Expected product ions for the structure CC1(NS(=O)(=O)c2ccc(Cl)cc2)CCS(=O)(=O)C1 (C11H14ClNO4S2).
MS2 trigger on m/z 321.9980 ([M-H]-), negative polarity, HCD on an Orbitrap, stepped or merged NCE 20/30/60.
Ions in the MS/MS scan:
#peak_mz	Intensity
63.962	71
78.985	100
125.015	6
126.011	4
189.972	15
242.003	9
258.034	4
321.996	55
